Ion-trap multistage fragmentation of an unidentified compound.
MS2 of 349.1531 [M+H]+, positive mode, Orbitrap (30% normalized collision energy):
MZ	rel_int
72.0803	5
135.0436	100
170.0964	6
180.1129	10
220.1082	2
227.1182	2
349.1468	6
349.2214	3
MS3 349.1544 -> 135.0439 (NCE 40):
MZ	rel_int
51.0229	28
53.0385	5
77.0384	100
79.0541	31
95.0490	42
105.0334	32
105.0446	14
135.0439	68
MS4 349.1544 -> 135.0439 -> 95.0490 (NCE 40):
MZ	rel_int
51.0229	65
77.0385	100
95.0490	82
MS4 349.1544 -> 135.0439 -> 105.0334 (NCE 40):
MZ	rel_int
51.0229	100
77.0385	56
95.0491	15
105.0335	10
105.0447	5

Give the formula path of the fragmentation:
C21H21N2O3+ -(C13H14N2O)-> C8H7O2+ -(C2O)-> C6H7O+
C21H21N2O3+ -(C13H14N2O)-> C8H7O2+ -(CH2O)-> C7H5O+
{"formula": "C21H20N2O3", "name": "N-[(2H-1,3-BENZODIOXOL-5-YL)METHYL]-2-[1-(4-METHYLPHENYL)-1H-PYRROL-2-YL]ACETAMIDE", "smiles": "Cc1ccc(-n2cccc2CC(=O)NCc2ccc3c(c2)OCO3)cc1"}
